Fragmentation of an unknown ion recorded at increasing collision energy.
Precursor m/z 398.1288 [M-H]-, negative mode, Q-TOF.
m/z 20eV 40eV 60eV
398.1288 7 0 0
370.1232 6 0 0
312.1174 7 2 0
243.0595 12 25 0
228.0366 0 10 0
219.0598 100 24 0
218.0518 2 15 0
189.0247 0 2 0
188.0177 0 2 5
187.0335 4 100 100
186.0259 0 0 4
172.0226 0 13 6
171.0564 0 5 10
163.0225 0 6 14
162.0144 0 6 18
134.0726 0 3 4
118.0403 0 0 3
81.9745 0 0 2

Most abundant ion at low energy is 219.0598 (C11H11N2OS-); at high energy it is 187.0335 (C10H7N2S-).
formula: C19H21N5O3S
smiles: COc1ccc(C)cc1-c1csc(NC(=O)c2cn(CC3(C)COC3)nn2)n1
